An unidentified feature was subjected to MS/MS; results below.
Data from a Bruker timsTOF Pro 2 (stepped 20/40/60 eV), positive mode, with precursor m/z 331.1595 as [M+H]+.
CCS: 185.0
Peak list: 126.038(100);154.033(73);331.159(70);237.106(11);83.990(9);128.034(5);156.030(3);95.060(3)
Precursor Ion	C17H23N4OS+
Formula	C17H22N4OS
Rdbe	9
Groups	amide; aniline nitrogen; pyridine; piperidine; thiazole
Smiles	CCCc1ncc(C(=O)N2CCC(Nc3cccnc3)CC2)s1
